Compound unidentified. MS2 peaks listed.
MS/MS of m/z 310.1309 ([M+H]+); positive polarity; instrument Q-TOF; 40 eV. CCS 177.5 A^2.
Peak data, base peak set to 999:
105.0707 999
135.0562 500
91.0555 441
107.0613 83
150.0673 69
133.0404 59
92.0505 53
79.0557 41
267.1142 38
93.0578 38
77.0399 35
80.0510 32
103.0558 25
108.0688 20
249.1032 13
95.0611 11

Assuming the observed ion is [M+H]+, M is 310.1309 - 1.0073 = 309.1236 Da.
Of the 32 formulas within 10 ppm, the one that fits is C16H15N5O2 (+3.4 ppm, RDBE 12).
Explaining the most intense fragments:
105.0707 C8H9+, loss of C8H7N5O2
93.0578 C6H7N+, loss of C10H9N4O2
92.0505 C6H6N+, loss of C10H10N4O2
91.0555 C7H7+, loss of C9H9N5O2; benzyl/tropylium
79.0557 C6H7+, loss of C10H9N5O2
77.0399 C6H5+, loss of C10H11N5O2; phenyl
Cleaved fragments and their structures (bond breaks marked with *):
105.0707 *CCc1ccccc1
93.0578 *Nc1ccc(*)cc1
92.0505 *Nc1ccc(*)cc1
91.0555 *Cc1ccccc1
Top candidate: N-[4-(5-oxo-4,5-dihydro-1H-1,2,3,4-tetrazol-1-yl)phenyl]-3-phenylpropanamide, C16H15N5O2, SMILES O=C(CCc1ccccc1)Nc1ccc(-n2nn[nH]c2=O)cc1
